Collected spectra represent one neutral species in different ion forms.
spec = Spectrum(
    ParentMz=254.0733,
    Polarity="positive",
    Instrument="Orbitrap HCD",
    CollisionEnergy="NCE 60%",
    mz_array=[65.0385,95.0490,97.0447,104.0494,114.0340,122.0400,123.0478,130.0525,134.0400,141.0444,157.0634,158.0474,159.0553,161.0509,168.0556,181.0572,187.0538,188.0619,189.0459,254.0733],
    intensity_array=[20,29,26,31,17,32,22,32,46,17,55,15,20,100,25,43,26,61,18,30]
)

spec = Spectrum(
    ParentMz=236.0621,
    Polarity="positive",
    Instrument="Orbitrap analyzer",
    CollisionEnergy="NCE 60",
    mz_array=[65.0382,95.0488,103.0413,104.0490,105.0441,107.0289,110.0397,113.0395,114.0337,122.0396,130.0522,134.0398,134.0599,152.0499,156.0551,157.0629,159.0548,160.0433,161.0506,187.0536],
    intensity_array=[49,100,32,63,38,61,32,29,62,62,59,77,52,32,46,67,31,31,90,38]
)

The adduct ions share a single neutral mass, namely 253.0660 from 254.0733 as [M+H]+; 253.0654 from 236.0621 as [M+H-H2O]+.
FORMULA	C11H9F2N3O2
FRAGMENTS	from the [M+H]+ precursor, 188.0619 C10H7FN3+; 187.0538 C10H6FN3+; 168.0556 C10H6N3+; 157.0634 C9H7N3+; 141.0444 C9H5N2+
SMILES	O=C(O)c1cnn2c(C(F)F)cc(C3CC3)nc12
